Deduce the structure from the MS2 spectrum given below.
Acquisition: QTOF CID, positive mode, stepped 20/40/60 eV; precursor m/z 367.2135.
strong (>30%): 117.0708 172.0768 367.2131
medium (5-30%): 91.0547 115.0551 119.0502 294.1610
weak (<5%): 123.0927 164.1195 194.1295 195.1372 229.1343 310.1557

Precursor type [M+H]+; M(neutral) = 367.2135 - 1.0073 = 366.2062 Da.
Mass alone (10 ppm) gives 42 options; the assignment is C21H26N4O2, error +1.8 ppm, RDBE 11.
Interpreting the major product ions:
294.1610 C18H20N3O+, loss of C3H7NO
172.0768 C11H10NO+, loss of C10H17N3O
91.0547 C7H7+, loss of C14H20N4O2
Give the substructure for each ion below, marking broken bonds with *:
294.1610 *CC(*)c1c(C)nn(Cc2ncc(-c3ccccc3C)o2)c1C
172.0768 *Cc1ncc(-c2ccccc2C)o1
91.0547 *c1ccccc1C
The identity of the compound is Cc1ccccc1-c1cnc(Cn2nc(C)c(C3COCCN3C)c2C)o1, formula C21H26N4O2.
